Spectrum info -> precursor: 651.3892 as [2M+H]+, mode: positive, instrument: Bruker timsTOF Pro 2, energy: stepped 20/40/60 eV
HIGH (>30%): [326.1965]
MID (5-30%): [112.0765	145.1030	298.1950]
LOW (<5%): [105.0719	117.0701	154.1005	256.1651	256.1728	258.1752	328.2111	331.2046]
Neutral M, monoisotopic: 325.1903
Best-fit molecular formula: C18H23N5O
Major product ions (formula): 145.1030 C11H13+; 117.0701 C9H9+; 112.0765 C6H10NO+
Compound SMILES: C1CC(C(=O)N2CCCC2(C)c2ccccc2)CCn2nnnc21
